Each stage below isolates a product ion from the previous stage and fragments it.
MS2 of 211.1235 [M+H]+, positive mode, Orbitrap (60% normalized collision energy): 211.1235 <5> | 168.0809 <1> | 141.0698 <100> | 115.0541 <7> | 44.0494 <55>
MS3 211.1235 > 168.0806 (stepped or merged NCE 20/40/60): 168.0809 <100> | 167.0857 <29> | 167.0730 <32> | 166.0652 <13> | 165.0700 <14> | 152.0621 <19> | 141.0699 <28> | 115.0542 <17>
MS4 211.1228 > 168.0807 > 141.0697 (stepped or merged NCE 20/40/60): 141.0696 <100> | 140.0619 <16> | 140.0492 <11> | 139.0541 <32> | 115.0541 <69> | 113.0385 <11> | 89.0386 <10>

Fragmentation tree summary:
C14H15N2+ -(C2H5N)-> C12H10N+ -(CHN)-> C11H9+
1. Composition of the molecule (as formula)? C14H14N2
2. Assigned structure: C1CNC(Cc2cccc3ccccc23)=N1
3. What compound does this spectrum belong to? naphazoline
